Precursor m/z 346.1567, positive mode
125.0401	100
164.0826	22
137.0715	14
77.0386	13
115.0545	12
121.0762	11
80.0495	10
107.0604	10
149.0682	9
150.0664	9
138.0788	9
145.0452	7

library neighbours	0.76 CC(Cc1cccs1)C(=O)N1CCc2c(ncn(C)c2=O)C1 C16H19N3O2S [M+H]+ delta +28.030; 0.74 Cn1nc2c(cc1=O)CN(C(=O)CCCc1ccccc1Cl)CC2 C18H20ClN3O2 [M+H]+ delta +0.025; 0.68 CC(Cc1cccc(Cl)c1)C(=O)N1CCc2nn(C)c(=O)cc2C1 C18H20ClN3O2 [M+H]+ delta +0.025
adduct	[M+H]+
candidate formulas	C12H28ClN3O4S (+1.5 ppm), C18H20FN3O3 (+1.6 ppm), C10H24FN5O5S (+3.5 ppm), C16H17F2N7 (-5.6 ppm), C11H25F2N5OS2 (+7.4 ppm); 59 CHNOPSFCl formulas within 10 ppm
formula	C18H20FN3O3
smiles	Cn1nc2c(cc1=O)CN(C(=O)CCCc1ccc(O)c(F)c1)CC2
instrument	Bruker timsTOF Pro 2
collision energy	60 eV
ccs	167.9
